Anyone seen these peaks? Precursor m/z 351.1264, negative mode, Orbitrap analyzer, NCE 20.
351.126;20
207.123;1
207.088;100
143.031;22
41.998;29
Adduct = [M-H]-
Neutral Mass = 352.1347
Formula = C16H18F2N4O3
Fragments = 207.088 C9H11N4O2-, 41.998 CNO-
Smiles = COc1ccc(F)c(C(=O)NCC2CCC(c3n[nH]c(C)n3)O2)c1F
Name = 2,6-difluoro-3-methoxy-N-{[(2R,5S)-5-(3-methyl-1H-1,2,4-triazol-5-yl)oxolan-2-yl]methyl}benzamide
